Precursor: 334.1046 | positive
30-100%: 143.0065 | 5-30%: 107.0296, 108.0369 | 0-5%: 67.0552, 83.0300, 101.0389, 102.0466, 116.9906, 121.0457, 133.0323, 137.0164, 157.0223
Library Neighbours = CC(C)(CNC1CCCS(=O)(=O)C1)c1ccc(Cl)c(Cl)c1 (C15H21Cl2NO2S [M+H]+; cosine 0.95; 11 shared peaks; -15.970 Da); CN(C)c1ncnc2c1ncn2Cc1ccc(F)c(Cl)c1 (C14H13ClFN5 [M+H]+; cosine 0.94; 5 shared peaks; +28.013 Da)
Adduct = [M+H]+
Formula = C15H21ClFNO2S
Precursor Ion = C15H22ClFNO2S+
Smiles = CC(C)(CNC1CCCS(=O)(=O)C1)c1cccc(Cl)c1F
Instrument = Bruker timsTOF Pro 2
Collision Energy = 60 eV
Ccs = 172.6
